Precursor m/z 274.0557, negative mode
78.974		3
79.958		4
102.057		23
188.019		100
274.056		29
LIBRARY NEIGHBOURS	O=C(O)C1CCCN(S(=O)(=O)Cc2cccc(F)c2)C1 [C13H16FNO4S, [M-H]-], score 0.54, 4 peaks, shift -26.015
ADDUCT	[M-H]-
NEUTRAL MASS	275.0628
CANDIDATE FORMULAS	C11H14FNO4S (+0.8 ppm), C13H16Cl2FN (-5.1 ppm), C9H11F2N5OS (-8.2 ppm); 35 CHNOPSFCl formulas within 10 ppm
FORMULA	C11H14FNO4S
FRAGMENTS	188.019 C7H7FNO2S-, 102.057 C4H8NO2-, 79.958 O3S-
RDBE	5
GROUPS	carboxylic acid, sulfonamide, benzene ring, aryl fluoride
SMILES	O=C(O)CCCNS(=O)(=O)Cc1ccc(F)cc1
INSTRUMENT	Bruker timsTOF Pro 2
COLLISION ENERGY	20 eV
CCS	155.5
